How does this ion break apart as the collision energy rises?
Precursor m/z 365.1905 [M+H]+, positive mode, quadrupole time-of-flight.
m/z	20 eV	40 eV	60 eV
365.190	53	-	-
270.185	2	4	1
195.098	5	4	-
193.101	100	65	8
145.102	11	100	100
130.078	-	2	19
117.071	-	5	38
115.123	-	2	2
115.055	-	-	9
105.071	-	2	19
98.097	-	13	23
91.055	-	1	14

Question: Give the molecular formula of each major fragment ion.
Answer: 145.102 C11H13+; 130.078 C10H10+; 117.071 C9H9+; 105.071 C8H9+; 98.097 C6H12N+; 91.055 C7H7+
Question: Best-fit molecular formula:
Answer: C19H28N2O3S
Question: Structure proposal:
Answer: CS(=O)(=O)NCC1CCCCN1C(=O)Cc1ccc2c(c1)CCCC2
